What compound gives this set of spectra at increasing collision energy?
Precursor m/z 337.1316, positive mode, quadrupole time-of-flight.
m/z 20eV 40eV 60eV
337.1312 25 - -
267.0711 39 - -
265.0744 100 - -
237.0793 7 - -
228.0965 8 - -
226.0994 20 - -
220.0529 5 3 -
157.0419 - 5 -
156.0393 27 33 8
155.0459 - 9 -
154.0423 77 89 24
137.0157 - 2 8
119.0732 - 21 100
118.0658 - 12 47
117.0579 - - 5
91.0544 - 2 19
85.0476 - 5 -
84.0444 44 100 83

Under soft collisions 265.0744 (C13H14ClN2O2+) leads; under hard collisions 119.0732 (C8H9N+) leads.
Adduct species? [M+H]+
Fragment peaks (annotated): 265.0744 C13H14ClN2O2+, 226.0994 C12H17ClNO+, 154.0423 C8H9ClN+, 119.0732 C8H9N+, 118.0658 C8H8N+, 91.0544 C7H7+, 84.0444 C4H6NO+
What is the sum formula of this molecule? C17H21ClN2O3
SMILES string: c1(Cl)cccc(C2CN(C(=O)C3CCC(=O)N3)C(C)(C)CO2)c1
